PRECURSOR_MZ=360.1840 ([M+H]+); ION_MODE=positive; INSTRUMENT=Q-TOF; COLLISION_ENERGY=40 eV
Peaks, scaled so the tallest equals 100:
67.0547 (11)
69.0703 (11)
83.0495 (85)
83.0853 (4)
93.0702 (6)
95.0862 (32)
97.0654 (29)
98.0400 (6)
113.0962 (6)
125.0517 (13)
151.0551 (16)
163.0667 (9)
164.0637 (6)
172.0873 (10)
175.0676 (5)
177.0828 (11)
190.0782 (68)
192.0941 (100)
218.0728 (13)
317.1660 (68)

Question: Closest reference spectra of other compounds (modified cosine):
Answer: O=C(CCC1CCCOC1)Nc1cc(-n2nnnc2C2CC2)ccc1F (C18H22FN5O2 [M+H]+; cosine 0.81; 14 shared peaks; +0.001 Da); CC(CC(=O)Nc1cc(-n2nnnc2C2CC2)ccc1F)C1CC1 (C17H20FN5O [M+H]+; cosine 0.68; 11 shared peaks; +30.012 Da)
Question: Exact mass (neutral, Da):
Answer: 359.1758
Question: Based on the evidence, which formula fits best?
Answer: C18H22FN5O2
Question: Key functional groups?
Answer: amide; benzene ring; aryl fluoride
Question: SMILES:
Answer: CC(C(=O)Nc1cc(-n2nnnc2C2CC2)ccc1F)C1CCOCC1
